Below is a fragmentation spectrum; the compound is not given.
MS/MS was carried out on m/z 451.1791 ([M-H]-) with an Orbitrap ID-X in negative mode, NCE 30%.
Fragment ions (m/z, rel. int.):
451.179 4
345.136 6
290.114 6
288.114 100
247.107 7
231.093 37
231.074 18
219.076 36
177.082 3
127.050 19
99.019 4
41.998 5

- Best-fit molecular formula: C24H25FN4O4
- Putative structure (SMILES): COc1ccccc1CN1C(=O)NC(CCC(=O)NCCc2c[nH]c3ccc(F)cc23)C1=O
